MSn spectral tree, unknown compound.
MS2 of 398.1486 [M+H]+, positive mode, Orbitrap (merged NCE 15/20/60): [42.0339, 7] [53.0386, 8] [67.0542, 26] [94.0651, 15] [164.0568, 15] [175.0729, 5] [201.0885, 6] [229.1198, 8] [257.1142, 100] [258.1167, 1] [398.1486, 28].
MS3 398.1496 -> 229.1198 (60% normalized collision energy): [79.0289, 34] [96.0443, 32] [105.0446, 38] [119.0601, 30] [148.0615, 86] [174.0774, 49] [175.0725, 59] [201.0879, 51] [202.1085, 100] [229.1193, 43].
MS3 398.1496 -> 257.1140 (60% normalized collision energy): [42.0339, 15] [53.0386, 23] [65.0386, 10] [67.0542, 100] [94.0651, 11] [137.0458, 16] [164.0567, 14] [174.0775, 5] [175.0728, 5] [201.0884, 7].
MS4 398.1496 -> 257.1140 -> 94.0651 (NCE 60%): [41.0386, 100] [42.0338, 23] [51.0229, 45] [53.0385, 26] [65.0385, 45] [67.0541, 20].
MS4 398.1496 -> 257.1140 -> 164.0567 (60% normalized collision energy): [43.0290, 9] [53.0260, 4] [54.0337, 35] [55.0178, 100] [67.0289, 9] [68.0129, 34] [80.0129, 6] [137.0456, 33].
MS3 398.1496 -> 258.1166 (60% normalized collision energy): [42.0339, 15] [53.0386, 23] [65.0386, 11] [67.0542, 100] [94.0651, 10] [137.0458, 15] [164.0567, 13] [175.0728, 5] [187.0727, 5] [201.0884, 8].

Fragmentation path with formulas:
C19H21ClN7O+ -(C8H8ClNO)-> C11H13N6+
C19H21ClN7O+ -(C7H8ClN)-> C12H13N6O+ -(C6H5N5O)-> C6H8N+
{"formula": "C19H20ClN7O", "smiles": "n1cnn(-c2ccc(N3CCCC(C(=O)Nc4ccc(C)cc4Cl)C3)nn2)c1"}
